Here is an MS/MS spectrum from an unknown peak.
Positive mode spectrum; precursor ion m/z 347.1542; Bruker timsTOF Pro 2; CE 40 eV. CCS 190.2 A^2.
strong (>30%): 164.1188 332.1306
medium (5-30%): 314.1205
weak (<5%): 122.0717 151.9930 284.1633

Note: [M+H]+ assumed; M = 347.1542 - 1.0073 = 346.1469 Da.
70 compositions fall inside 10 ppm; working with C17H22N4O2S (+1.7 ppm; RDBE 9).
Breaking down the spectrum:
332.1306 C16H20N4O2S+, loss of a methyl radical (CH3)
314.1205 C16H18N4OS+, loss of CH5O
164.1188 C9H14N3+, loss of C8H9NO2S
122.0717 C6H8N3+, loss of C11H15NO2S
Putative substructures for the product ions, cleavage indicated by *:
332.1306 *S(=O)c1ccc(C(=O)NCCc2nnc3n2CCCCC3)cc1
164.1188 *CCc1nnc2n1CCCCC2
Spectrum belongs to 4-methanesulfinyl-N-(2-{5H,6H,7H,8H,9H-[1,2,4]triazolo[4,3-a]azepin-3-yl}ethyl)benzamide (C17H22N4O2S); structure given as CS(=O)c1ccc(C(=O)NCCc2nnc3n2CCCCC3)cc1.
